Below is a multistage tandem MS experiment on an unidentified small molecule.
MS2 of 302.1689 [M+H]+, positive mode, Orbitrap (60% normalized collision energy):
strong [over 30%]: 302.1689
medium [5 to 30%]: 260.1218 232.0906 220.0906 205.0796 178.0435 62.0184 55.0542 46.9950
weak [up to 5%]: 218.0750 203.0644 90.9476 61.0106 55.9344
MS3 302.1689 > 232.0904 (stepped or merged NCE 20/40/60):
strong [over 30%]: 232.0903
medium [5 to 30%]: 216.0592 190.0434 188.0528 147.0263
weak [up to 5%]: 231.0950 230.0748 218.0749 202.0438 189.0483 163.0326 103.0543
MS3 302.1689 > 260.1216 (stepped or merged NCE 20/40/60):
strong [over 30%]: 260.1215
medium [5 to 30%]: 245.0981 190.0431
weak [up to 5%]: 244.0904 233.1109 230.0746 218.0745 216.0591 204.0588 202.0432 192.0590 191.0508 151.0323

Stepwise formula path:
C17H24N3S+ -(C5H10)-> C12H14N3S+
C17H24N3S+ -(C3H6)-> C14H18N3S+
Elemental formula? C17H23N3S. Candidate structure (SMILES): CC1CCc2c(sc3ncnc(N4CCCCCC4)c23)C1. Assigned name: 4-(1-azepanyl)-7-methyl-5,6,7,8-tetrahydro[1]benzothieno[2,3-d]pyrimidine.
